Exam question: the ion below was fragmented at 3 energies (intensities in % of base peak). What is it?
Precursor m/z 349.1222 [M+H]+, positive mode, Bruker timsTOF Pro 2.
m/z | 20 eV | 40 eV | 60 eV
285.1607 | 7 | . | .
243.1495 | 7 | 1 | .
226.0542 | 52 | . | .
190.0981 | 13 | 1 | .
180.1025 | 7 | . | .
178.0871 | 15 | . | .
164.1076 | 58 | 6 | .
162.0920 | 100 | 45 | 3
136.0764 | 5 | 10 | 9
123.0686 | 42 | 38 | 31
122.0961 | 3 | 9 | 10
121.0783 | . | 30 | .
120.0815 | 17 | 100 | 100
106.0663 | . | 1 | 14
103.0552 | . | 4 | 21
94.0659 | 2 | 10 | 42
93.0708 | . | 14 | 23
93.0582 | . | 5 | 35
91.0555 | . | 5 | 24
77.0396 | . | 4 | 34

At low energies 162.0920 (C10H12NO+) dominates the spectrum; 120.0815 (C8H10N+) does so at high energies.
Q: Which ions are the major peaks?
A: 226.0542 C10H12NO3S+, 164.1076 C10H14NO+, 162.0920 C10H12NO+, 123.0686 C7H9NO+, 120.0815 C8H10N+, 106.0663 C7H8N+, 103.0552 C8H7+, 94.0659 C6H8N+
Q: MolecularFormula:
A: C17H20N2O4S
Q: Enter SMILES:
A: CC(=O)Nc1cc(C)c(S(=O)(=O)Nc2cccc(OC)c2)c(C)c1
